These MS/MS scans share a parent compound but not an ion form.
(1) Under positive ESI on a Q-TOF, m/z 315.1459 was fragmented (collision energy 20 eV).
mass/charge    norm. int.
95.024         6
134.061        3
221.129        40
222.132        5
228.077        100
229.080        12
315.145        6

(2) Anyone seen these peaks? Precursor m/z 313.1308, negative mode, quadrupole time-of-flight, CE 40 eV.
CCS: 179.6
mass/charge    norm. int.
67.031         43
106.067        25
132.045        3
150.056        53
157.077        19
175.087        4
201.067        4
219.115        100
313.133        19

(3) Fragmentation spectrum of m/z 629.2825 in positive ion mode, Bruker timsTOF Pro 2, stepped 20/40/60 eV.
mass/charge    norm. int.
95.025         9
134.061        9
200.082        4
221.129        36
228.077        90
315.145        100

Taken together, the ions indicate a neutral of 314.1386 from 315.1459 as [M+H]+; 314.1381 from 313.1308 as [M-H]-; 314.1376 from 629.2825 as [2M+H]+.
Molecular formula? C16H18N4O3
Which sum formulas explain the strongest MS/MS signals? from the [M-H]- precursor, 219.115 C12H15N2O2-, 201.067 C11H9N2O2-, 157.077 C10H9N2-, 106.067 C7H8N-, 67.031 C3H3N2-
Output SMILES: Cc1ccc(NC(=O)c2cnc[nH]2)cc1C(=O)N1CCOCC1
Proposed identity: N-[4-methyl-3-(morpholine-4-carbonyl)phenyl]-1H-imidazole-5-carboxamide
